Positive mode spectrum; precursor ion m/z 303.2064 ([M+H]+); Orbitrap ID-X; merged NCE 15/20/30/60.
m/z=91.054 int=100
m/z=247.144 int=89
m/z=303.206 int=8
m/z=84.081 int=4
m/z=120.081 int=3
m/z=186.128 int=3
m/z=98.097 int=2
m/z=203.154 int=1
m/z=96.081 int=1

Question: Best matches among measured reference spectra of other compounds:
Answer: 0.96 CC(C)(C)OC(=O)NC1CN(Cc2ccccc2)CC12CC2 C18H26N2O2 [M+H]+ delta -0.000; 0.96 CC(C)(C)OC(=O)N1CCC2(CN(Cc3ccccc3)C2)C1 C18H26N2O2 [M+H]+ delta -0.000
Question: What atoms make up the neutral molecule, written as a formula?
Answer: C18H26N2O2
Question: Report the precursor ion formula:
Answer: C18H27N2O2+
Question: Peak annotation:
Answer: 247.144 C14H19N2O2+, 120.081 C8H10N+, 91.054 C7H7+, 84.081 C5H10N+
Question: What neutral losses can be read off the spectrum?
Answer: C4H8 (butene) to 247.144
Question: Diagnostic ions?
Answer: 91.054 = benzyl/tropylium
Question: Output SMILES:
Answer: C1N(Cc2ccccc2)CC12CCCN2C(=O)OC(C)(C)C
